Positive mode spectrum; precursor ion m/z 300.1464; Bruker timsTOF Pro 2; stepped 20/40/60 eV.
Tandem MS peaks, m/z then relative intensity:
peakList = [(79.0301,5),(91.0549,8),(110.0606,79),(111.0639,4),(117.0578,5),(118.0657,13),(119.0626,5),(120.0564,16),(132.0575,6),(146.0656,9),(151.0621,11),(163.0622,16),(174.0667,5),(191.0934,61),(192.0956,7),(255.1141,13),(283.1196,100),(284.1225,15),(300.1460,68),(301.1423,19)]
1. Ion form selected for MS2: [M+H]+
2. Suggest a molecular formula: C15H17N5O2
3. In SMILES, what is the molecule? Cc1ncccc1OC1CCN(c2ccc(C(N)=O)nn2)C1
